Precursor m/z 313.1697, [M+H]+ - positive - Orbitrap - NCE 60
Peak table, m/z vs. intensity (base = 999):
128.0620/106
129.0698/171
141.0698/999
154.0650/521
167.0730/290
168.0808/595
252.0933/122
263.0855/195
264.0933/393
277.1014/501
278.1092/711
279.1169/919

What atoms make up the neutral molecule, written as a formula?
C22H20N2
Suggested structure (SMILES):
NC(c1cccc2ccccc12)C(N)c1cccc2ccccc12
